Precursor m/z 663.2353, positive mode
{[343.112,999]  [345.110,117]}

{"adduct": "[2M+Na]+", "formula": "C13H24N2O3S2", "instrument": "Bruker timsTOF Pro 2", "collision_energy": "20 eV", "ccs": "249.2"}
